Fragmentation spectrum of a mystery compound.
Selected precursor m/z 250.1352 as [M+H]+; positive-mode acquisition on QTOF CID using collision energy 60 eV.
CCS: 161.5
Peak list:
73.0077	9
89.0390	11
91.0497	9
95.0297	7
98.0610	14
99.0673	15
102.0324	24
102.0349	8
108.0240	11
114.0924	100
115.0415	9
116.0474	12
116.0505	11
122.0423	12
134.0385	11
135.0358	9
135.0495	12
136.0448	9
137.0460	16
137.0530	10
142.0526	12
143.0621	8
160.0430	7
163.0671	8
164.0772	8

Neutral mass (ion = [M+H]+): 250.1352 - 1.0073 = 249.1279 Da.
10 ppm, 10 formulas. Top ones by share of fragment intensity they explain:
C13H16FN3O +0.7 ppm, 75%
C10H17F2N3O2 -3.9 ppm, 60%
C12H21ClFNO -6.6 ppm, 56%
Scoring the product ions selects C13H16FN3O (mass error +0.7 ppm, RDBE 7).
What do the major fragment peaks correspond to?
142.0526 C9H6N2+, loss of C4H11FNO
135.0495 C8H6FN+, loss of C5H11N2O
134.0385 C8H5FN+, loss of C5H12N2O
122.0423 C7H5FN+, loss of C6H12N2O
114.0924 C6H12NO+, loss of C7H5FN2
108.0240 C6H3FN+, loss of C7H14N2O
102.0324 C7H4N+, loss of C6H13FN2O
99.0673 C5H9NO+, loss of C8H8FN2
98.0610 C5H8NO+, loss of C8H9FN2
Annotated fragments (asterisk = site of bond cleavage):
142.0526 *CCNc1ccc(C#N)cc1*
135.0495 *CCNc1ccc(*)cc1F
134.0385 *CCNc1ccc(*)cc1F
122.0423 *c1ccc(C#N)cc1F
Annotated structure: N-{2-[(4-cyano-2-fluorophenyl)amino]ethyl}-2-methylpropanamide (C13H16FN3O), N(CCNC(=O)C(C)C)c1ccc(C#N)cc1F
